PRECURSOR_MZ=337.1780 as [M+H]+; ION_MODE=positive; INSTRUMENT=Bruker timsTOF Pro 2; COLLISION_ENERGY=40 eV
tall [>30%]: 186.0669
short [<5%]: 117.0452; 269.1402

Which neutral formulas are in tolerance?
C18H20N6O (+2.6 ppm), C23H22F2 (+5.3 ppm), C16H30FO2PS (+5.7 ppm); 39 CHNOPSFCl formulas within 10 ppm
Which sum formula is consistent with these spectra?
C18H20N6O
Identify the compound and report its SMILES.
Cc1nn(-c2ccccc2)nc1C(=O)N1CCCC(n2cccn2)C1
Annotated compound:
1-(5-methyl-2-phenyl-2H-1,2,3-triazole-4-carbonyl)-3-(1H-pyrazol-1-yl)piperidine
